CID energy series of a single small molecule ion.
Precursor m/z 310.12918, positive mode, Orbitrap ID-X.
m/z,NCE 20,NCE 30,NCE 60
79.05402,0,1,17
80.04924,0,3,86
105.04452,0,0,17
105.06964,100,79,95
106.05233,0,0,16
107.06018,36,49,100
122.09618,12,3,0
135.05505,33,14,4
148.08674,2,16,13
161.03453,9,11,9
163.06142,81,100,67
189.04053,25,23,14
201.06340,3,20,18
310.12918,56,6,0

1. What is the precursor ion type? [M+H]+
2. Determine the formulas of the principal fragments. 201.06340 C9H7N5O+; 189.04053 C8H5N4O2+; 163.06142 C7H7N4O+; 122.09618 C8H12N+; 105.06964 C8H9+; 79.05402 C6H7+
3. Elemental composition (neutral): C16H15N5O2
4. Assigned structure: C(CNC(=O)Nc1ccc2[nH]nnc(=O)c2c1)c1ccccc1
